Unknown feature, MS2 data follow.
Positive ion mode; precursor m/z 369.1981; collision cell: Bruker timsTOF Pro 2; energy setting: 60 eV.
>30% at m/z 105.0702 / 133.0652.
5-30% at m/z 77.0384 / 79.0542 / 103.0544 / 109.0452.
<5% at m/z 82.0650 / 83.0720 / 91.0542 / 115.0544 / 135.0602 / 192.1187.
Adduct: [M+H]+
Neutral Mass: 368.1900
Precursor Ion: C22H26FN2O2+
Fragments: 192.1187 C12H15FN+, 133.0652 C9H9O+, 109.0452 C7H6F+, 105.0702 C8H9+, 103.0544 C8H7+, 79.0542 C6H7+, 77.0384 C6H5+
Diagnostic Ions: 109.0452 = fluorobenzyl, 91.0542 = benzyl/tropylium, 77.0384 = phenyl
Formula: C22H25FN2O2
Rdbe: 11
Groups: amide; tertiary amine; benzene ring; pyrrolidine; aryl fluoride
Smiles: O=C(CN1CCCC1Cc1cccc(F)c1)NC1CCOc2ccccc21
